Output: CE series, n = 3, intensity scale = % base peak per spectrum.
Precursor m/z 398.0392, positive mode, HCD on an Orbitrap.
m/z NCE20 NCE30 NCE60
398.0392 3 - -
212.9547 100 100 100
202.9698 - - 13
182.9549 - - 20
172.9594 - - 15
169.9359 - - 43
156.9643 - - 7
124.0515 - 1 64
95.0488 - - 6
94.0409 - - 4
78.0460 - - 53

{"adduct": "[M+H-H2O]+", "fragments": "212.9547 C8H6BrO2+, 172.9594 C6H6BrO+, 169.9359 C6H3BrO+, 78.0460 C6H6+", "formula": "C20H18BrNO4", "smiles": "COc1ccc(Br)c(C(=O)NCC(O)c2ccc(-c3ccco3)cc2)c1", "name": "2-bromo-N-{2-[4-(furan-2-yl)phenyl]-2-hydroxyethyl}-5-methoxybenzamide"}
